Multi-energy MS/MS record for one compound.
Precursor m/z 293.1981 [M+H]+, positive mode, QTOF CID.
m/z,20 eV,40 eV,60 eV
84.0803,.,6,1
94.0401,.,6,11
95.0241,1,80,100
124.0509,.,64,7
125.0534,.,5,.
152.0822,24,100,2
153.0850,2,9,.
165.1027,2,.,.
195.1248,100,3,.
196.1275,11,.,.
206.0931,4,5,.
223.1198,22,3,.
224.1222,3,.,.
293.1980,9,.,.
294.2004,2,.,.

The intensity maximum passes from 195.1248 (C9H15N4O+) at low energy to 95.0241 (C4H3N2O+) at high energy.
- Exercise: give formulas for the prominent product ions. 223.1198 C10H15N4O2+, 195.1248 C9H15N4O+, 152.0822 C7H10N3O+, 124.0509 C5H6N3O+, 95.0241 C4H3N2O+, 94.0401 C4H4N3+
- Molecular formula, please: C15H24N4O2
- Identified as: (3S)-3-methyl-4-[1-(pentan-3-yl)-1H-pyrazole-5-carbonyl]-1,4-diazepan-2-one
- Write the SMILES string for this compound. CCC(CC)n1nccc1C(=O)N1CCCNC(=O)C1C
